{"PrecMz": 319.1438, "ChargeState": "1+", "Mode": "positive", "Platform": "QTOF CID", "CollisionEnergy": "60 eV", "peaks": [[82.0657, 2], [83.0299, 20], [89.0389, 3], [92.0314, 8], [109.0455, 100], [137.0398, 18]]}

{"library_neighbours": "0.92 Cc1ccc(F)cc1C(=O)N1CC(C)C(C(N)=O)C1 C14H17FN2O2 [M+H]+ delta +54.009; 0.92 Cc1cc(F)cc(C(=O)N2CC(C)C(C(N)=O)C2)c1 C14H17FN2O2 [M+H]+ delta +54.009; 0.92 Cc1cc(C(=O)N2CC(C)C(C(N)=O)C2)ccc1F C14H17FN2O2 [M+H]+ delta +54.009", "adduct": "[M+H]+", "neutral_mass": "318.1355", "formula": "C15H18F4N2O", "fragments": "137.0398 C8H6FO+, 92.0314 C3H4F2N+", "groups": "amide; tertiary amine; benzene ring; piperidine; trifluoromethyl; aryl fluoride", "smiles": "Fc1ccc(C)c(C(=O)NC2CCN(CC(F)(F)F)CC2)c1"}
